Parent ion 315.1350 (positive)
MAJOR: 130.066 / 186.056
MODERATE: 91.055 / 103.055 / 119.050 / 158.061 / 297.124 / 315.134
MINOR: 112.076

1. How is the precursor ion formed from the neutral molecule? [M+H]+
2. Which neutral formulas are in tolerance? C20H17F3 (-1.6 ppm), C17H18N2O4 (+3.4 ppm), C11H20F2N2O6 (-3.9 ppm), C9H23ClN6O2S (-4.6 ppm), C18H19FN2S (+7.7 ppm); 49 CHNOPSFCl formulas within 10 ppm
3. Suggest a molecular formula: C17H18N2O4
4. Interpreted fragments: 297.124 C17H17N2O3+, 186.056 C11H8NO2+, 158.061 C10H8NO+, 130.066 C9H8N+, 91.055 C7H7+
5. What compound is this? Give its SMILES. Cc1ccc(-c2ocnc2C(=O)N2CCCC(C(=O)O)C2)cc1
6. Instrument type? Bruker timsTOF Pro 2
7. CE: stepped 20/40/60 eV
8. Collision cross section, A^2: 168.1
